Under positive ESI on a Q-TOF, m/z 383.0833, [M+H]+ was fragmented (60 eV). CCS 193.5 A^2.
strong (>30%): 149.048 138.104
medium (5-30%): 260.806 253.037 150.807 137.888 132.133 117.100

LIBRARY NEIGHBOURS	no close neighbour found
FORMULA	C17H19ClN2O4S
SMILES	CCNC(=O)COc1cccc(NS(=O)(=O)c2ccc(Cl)cc2C)c1
